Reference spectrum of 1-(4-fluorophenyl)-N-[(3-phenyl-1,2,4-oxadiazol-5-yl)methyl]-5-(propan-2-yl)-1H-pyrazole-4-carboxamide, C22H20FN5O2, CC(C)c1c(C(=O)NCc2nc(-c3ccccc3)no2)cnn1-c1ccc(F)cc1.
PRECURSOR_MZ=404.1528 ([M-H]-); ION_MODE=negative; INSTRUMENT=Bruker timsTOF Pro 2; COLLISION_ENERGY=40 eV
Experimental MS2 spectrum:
> 30 %	203.0988
5–30 %	97.0047,110.0414
≤ 5 %	92.0492,109.0796,110.0386,147.0546,160.0551,161.0699,176.0908,177.0926,215.0552,258.1071,301.1127
Ion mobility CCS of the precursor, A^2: 208.9
